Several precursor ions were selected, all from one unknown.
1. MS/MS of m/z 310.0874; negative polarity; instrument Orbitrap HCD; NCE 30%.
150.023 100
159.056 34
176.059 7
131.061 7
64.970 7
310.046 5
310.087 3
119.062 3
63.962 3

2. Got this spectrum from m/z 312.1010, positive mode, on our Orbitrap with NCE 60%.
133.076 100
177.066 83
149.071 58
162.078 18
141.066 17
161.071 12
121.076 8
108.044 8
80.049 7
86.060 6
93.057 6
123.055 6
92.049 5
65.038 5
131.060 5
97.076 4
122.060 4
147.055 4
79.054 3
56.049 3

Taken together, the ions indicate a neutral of 311.0947 from 310.0874 as [M-H]-; 311.0937 from 312.1010 as [M+H]+.
Formula	C13H17N3O4S
Fragments	from the [M-H]- precursor, 159.056 C9H7N2O-, 150.023 C4H8NO3S-, 131.061 C8H7N2-, 119.062 C7H7N2-, 64.970 HO2S-
Smiles	Cc1[nH]nc(-c2ccc(S(=O)(=O)N3CCOCC3)o2)c1C
Name	4-{[5-(3,4-DIMETHYL-1H-PYRAZOL-5-YL)FURAN-2-YL]SULFONYL}MORPHOLINE
